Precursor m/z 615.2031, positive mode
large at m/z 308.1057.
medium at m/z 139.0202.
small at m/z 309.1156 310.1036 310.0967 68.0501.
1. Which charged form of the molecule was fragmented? [2M+H]+
2. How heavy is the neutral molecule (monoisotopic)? 307.0991
3. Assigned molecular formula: C14H17N3O3S
4. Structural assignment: n1oc(C2CC(O)CN2C(=O)c2cc(C)sc2C)nc1C
5. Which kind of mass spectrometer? Bruker timsTOF Pro 2
6. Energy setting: 20 eV
7. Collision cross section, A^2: 235.1
